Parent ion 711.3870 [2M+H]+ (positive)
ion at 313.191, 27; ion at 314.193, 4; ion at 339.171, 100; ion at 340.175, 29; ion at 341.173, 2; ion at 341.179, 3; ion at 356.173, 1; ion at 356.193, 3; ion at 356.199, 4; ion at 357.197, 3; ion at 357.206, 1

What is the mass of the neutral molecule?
355.1896
State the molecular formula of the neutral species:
C20H25N3O3
What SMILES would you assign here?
NC(=O)c1cn(CC(=O)N2CCC(C3CCOCC3)C2)c2ccccc12
Instrument:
Bruker timsTOF Pro 2
Collision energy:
40 eV
CCS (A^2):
266.8
